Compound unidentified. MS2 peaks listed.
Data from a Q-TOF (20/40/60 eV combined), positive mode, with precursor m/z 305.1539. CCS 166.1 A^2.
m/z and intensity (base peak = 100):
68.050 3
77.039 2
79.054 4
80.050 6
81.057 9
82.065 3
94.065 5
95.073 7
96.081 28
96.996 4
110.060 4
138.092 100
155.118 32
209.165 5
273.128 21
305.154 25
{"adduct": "[M+H]+", "formula": "C13H24N2O4S", "smiles": "CCC(CS(=O)(=O)NC(C)Cc1c(C)noc1C)OC"}
